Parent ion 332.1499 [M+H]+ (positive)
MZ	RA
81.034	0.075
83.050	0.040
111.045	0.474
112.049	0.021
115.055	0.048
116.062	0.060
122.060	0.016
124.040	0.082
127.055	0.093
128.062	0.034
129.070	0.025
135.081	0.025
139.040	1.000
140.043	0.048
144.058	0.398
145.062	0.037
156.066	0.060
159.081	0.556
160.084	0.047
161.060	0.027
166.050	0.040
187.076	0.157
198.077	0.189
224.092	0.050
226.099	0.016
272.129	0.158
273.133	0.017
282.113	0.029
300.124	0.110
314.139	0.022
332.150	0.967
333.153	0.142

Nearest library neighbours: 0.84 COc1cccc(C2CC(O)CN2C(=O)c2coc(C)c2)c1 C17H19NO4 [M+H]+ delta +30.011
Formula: C18H21NO5
Candidate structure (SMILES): COCc1ccc(C(=O)N2CC(O)CC2c2cccc(OC)c2)o1
Compound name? 1-[5-(methoxymethyl)furan-2-carbonyl]-5-(3-methoxyphenyl)pyrrolidin-3-ol
Which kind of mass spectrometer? Bruker timsTOF Pro 2
Collision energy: 20/40/60 eV combined
CCS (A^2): 179.8
